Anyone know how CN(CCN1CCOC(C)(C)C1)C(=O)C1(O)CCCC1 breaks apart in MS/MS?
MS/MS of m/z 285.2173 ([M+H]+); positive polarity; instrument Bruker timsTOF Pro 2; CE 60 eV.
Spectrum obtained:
(67.055, 6)
(85.066, 13)
(86.061, 100)
(98.097, 3)
(142.123, 3)
(170.118, 3)
Ion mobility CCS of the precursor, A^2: 167.7
